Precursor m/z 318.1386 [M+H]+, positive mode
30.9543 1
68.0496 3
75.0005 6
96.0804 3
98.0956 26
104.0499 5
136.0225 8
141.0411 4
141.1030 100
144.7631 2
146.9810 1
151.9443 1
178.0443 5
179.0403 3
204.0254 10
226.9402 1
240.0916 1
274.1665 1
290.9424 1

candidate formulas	C7H21ClFN9S (0.0 ppm), C15H19N5OS (+0.9 ppm), C11H22ClF2N3O3 (-1.4 ppm), C12H20FN5O2S (-2.7 ppm), C10H19F4N5S (+5.0 ppm); 41 CHNOPSFCl formulas within 10 ppm
formula	C15H19N5OS
fragments	178.0443 C8H8N3S+, 141.1030 C7H13N2O+, 98.0956 C6H12N+, 68.0496 C4H6N+
rdbe	9
smiles	CN1CCC(NC(=O)Nc2nc(-c3ccccc3)ns2)CC1
name	1-(1-methylpiperidin-4-yl)-3-(3-phenyl-1,2,4-thiadiazol-5-yl)urea
instrument	Bruker timsTOF Pro 2
collision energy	40 eV
ccs	177.7
